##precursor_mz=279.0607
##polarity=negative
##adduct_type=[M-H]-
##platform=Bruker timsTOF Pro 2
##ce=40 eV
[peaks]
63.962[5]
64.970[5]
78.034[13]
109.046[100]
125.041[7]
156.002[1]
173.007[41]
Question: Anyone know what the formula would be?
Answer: C13H13FN2O2S
Question: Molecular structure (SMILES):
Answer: Cc1cc(S(=O)(=O)NCc2ccncc2)ccc1F
